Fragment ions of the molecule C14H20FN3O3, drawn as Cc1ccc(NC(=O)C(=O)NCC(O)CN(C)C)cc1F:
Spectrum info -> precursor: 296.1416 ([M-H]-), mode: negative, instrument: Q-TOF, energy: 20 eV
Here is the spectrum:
big peaks (>30%)	124.0574,296.1426
mid-size peaks (5-30%)	143.0827,143.0851
